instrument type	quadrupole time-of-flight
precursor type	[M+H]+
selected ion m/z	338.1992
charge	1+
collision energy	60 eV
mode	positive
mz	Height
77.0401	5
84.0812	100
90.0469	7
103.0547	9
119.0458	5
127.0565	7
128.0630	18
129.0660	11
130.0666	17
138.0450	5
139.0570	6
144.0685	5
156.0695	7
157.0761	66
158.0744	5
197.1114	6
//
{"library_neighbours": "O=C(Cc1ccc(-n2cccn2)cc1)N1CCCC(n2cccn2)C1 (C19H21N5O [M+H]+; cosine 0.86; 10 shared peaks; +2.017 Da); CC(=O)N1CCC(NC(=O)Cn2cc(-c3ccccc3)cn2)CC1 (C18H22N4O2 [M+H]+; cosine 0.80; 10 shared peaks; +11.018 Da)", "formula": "C19H23N5O", "smiles": "CC(C)(C)c1nn(-c2ccccc2)cc1CNc1nnc(C2CC2)o1"}
